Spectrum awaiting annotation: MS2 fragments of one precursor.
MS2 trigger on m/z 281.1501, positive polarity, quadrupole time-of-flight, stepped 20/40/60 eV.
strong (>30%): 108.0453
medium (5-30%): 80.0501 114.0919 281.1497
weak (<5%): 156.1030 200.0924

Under [M+H]+, neutral M equals 281.1501 - 1.0073 = 280.1428 Da.
Candidates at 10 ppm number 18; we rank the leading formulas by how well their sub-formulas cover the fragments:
C14H20N2O4 +1.8 ppm, 100%
C12H17FN6O -7.0 ppm, 98%
C14H21ClN4 -9.5 ppm, 96%
C14H20N2O4 explains the most fragment signal, so it is taken as the formula (+1.8 ppm, 6 rings plus double bonds).
Identify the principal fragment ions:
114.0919 C6H12NO+, loss of C8H9NO3
108.0453 C6H6NO+, loss of C8H15NO3
80.0501 C5H6N+, loss of C9H15NO4
Structural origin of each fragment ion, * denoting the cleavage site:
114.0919 *CN(*)CC1CCCO1
108.0453 *C(=O)c1cccn1C
80.0501 *c1cccn1C
The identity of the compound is Cn1cccc1C(=O)N(CCC(=O)O)CC1CCCO1, formula C14H20N2O4.
